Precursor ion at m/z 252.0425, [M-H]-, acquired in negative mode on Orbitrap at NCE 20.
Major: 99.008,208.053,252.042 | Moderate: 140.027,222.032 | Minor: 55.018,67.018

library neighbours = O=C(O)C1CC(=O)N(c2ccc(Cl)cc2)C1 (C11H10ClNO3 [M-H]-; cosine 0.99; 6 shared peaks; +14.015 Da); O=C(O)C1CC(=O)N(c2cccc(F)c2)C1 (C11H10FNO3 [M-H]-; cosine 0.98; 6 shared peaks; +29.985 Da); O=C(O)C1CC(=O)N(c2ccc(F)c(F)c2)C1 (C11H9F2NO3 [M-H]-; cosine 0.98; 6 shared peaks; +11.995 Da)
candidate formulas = C7H13Cl2N5O (+0.2 ppm), C6H13ClN5O2P (+0.9 ppm), C12H12ClNO3 (-3.1 ppm); 13 CHNOPSFCl formulas within 5 ppm
formula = C12H12ClNO3
rdbe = 7
groups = carboxylic acid; lactam; benzene ring; aryl chloride
name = 1-(5-chloro-2-methylphenyl)-5-oxopyrrolidine-3-carboxylic acid
smiles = Cc1ccc(Cl)cc1N1CC(C(=O)O)CC1=O
